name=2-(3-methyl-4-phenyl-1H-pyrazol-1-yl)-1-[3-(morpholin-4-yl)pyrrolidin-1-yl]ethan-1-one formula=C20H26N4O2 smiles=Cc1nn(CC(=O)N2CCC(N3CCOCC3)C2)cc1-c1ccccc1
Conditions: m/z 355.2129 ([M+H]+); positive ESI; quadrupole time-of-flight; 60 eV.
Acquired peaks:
strong (>30%): 103.0551 171.0926
medium (5-30%): 77.0399 115.0553 117.0711 126.0921 127.0550 127.0878 128.0623 130.0660 144.0817 156.0693
weak (<5%): 82.0662 91.0555 100.0768 104.0504 140.1082 143.0750 154.0658
